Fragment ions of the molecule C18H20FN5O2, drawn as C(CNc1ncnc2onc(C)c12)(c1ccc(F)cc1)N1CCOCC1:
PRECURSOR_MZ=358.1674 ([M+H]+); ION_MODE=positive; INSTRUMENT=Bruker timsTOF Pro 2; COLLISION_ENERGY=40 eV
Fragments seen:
107.025:45 109.045:25 160.057:13 163.068:10 177.083:10 201.083:18 244.089:25 271.100:100
Ion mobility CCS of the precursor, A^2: 183.7
